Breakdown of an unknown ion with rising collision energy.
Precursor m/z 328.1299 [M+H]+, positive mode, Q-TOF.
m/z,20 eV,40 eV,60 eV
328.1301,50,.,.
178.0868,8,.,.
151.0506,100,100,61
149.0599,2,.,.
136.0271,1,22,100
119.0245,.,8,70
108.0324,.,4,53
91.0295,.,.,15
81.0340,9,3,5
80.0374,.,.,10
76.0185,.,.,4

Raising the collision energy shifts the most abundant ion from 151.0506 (C7H7N2O2+) to 136.0271 (C6H4N2O2+).
{"fragments": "151.0506 C7H7N2O2+, 136.0271 C6H4N2O2+, 119.0245 C6H3N2O+, 108.0324 C5H4N2O+, 91.0295 C5H3N2+", "formula": "C17H17N3O4", "smiles": "c1(OC)ccc(NC(=O)N(Cc2ccco2)Cc2ccco2)cn1"}
